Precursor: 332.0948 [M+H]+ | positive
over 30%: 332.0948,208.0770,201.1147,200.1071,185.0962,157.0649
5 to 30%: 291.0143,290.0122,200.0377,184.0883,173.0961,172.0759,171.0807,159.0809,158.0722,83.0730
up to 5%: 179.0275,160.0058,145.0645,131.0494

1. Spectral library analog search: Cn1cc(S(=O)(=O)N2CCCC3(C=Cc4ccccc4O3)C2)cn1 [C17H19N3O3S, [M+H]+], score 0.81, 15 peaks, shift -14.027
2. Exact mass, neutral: 331.0878
3. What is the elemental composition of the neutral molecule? C17H17NO4S
4. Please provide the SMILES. O=S(=O)(c1ccoc1)N1CCCC2(C=Cc3ccccc3O2)C1
5. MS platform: Orbitrap ID-X
6. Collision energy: NCE 20%
